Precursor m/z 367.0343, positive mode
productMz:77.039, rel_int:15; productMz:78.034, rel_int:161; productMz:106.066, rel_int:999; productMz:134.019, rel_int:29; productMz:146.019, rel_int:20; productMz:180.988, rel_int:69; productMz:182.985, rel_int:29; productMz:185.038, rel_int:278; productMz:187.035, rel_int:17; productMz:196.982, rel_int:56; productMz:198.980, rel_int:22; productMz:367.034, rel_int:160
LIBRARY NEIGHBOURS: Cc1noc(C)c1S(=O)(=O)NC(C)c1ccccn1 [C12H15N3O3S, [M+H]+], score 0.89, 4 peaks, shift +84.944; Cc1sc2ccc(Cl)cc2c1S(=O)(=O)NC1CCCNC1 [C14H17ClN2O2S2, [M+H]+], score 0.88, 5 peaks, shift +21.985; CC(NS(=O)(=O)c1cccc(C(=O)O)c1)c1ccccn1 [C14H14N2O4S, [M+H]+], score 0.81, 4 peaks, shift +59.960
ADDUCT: [M+H]+
CANDIDATE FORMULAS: C16H15ClN2O2S2 (+1.8 ppm), C22H10N2S2 (-4.1 ppm), C9H15ClF3N4O2PS (-6.5 ppm), C16H7ClF4N4 (-6.9 ppm); 177 CHNOPSFCl formulas within 10 ppm
FORMULA: C16H15ClN2O2S2
SMILES: c1cccc(C(C)NS(=O)(=O)c2c(C)sc3ccc(Cl)cc23)n1
INSTRUMENT: Bruker timsTOF Pro 2
COLLISION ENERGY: 20/40/60 eV combined
CCS: 178.9
